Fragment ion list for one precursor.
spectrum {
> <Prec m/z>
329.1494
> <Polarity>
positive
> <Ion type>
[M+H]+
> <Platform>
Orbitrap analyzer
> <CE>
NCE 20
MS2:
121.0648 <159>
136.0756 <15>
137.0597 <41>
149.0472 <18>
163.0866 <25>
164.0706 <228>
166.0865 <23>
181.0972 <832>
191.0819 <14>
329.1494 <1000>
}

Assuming [M+H]+, subtracting the adduct gives 329.1494 - 1.0073 = 328.1421 Da for the neutral.
With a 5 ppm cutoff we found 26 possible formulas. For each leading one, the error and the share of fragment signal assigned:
C18H20N2O4 -0.6 ppm, 100%
C13H21ClN6O2 +2.0 ppm, 100%
C12H21N6O3P +2.6 ppm, 100%
C11H20N8O2S -2.6 ppm, 100%
Candidate C18H20N2O4 preferred (-0.6 ppm, RDBE 10); candidates such as C13H21ClN6O2 achieve the same coverage only with more heteroatom kinds.
Working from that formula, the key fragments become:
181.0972 C9H13N2O2+, loss of C9H8O2
164.0706 C9H10NO2+, loss of C9H11NO2
137.0597 C8H9O2+, loss of C10H12N2O2
121.0648 C8H9O+, loss of C10H12N2O3; methoxybenzyl
Bond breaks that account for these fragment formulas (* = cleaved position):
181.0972 *NN=Cc1cccc(OC)c1OC
137.0597 *c1cccc(OC)c1OC
121.0648 *Cc1ccc(OC)cc1
Candidate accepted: O(C)c1cccc(C=NNC(=O)Cc2ccc(OC)cc2)c1OC, C18H20N2O4.
